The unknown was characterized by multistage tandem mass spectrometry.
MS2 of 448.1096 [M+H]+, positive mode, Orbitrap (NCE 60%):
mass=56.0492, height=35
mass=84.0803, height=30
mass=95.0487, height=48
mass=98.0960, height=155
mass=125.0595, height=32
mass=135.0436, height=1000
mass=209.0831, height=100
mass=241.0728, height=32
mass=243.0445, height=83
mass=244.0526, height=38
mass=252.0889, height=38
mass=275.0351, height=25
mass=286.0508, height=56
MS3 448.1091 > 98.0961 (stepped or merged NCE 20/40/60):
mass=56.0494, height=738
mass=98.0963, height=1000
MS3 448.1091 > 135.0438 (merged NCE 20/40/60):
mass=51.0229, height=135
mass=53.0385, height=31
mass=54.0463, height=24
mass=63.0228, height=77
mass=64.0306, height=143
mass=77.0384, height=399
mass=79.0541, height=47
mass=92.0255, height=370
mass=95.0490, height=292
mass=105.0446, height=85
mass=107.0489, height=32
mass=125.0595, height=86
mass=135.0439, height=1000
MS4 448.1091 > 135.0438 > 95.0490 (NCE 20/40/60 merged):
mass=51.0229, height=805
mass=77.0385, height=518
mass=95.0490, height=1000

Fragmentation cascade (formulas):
C21H23ClN3O4S+ -(C15H11ClN2O4S)-> C6H12N+
FORMULA	C21H22ClN3O4S
SMILES	O=S(=O)(c1cc(-c2nnc(-c3ccc(OC)cc3)o2)ccc1Cl)N1CCC(C)CC1
NAME	1-{2-CHLORO-5-[5-(4-METHOXYPHENYL)-1,3,4-OXADIAZOL-2-YL]BENZENESULFONYL}-4-METHYLPIPERIDINE
